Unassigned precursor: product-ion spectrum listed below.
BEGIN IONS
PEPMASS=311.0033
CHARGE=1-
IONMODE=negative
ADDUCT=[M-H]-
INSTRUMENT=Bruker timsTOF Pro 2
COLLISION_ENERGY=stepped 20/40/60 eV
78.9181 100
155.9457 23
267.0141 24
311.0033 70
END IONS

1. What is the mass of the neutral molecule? 312.0110
2. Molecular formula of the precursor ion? C12H12BrN2O3-
3. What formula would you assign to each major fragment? 267.0141 C11H12BrN2O-, 155.9457 C5H3BrN-, 78.9181 Br-
4. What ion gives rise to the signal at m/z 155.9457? C5H3BrN-
5. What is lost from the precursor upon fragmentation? CO2 (carbon dioxide) to 267.0141
6. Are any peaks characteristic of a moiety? 78.9181 = bromide
7. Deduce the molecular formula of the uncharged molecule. C12H13BrN2O3
8. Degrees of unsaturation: 7
9. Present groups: carboxylic acid; amide; pyridine; pyrrolidine; aryl bromide
10. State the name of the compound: 1-(3-bromopyridine-4-carbonyl)-3-methylpyrrolidine-3-carboxylic acid
11. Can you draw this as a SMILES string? CC1(C(=O)O)CCN(C(=O)c2ccncc2Br)C1
